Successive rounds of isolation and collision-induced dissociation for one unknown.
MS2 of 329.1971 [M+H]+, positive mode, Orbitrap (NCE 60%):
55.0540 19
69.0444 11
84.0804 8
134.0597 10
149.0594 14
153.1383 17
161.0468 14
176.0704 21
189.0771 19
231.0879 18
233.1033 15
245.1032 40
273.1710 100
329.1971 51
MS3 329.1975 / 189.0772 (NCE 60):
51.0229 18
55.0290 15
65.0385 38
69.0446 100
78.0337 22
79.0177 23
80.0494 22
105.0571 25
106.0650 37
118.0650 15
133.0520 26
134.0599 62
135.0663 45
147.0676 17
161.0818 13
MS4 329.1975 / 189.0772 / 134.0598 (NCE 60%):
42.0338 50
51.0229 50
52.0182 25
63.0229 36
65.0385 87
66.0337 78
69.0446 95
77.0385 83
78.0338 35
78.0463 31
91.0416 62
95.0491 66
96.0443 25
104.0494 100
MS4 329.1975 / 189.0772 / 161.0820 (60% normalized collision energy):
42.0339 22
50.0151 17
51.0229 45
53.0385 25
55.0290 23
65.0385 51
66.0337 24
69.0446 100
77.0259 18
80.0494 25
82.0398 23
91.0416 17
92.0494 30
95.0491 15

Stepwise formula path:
C18H25N4O2+, minus C9H16O gives C9H9N4O+, minus CHN3 gives C8H8NO+
C18H25N4O2+, minus C9H16O gives C9H9N4O+, minus CO gives C8H9N4+
Formula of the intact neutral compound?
C18H24N4O2
Structure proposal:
C1C(C)C(C)CCN1c1nnc(-c2ccc3c(c2)OCCO3)n1C
